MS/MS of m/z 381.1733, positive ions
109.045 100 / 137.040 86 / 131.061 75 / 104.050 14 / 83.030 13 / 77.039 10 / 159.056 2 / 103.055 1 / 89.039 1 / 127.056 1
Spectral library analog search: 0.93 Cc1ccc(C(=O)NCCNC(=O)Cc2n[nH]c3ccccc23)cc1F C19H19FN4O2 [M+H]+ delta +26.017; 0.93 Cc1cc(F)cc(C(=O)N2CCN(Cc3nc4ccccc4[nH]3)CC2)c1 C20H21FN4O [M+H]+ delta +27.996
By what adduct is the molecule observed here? [M+H]+
Mass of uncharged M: 380.1649
Proposed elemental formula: C21H21FN4O2
Major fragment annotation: 137.040 C8H6FO+; 109.045 C7H6F+
Any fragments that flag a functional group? 109.045 = fluorobenzyl
Structure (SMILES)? Cc1ccc(C(=O)N2CCN(C(=O)Cc3n[nH]c4ccccc34)CC2)cc1F
Common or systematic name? 1-[4-(3-fluoro-4-methylbenzoyl)piperazin-1-yl]-2-(1H-indazol-3-yl)ethan-1-one
Instrument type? Bruker timsTOF Pro 2
Which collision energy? 60 eV
Collision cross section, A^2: 190.6
